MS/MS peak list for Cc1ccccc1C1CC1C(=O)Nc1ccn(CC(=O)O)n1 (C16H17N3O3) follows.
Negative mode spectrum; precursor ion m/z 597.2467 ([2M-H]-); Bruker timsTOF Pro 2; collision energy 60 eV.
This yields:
+++ over 30%: 174.0919 / 254.1298
++ 5 to 30%: 157.0668 / 131.0856 / 96.0576
+ up to 5%: 81.0322 / 115.0553 / 252.1145
Collision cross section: 244.3
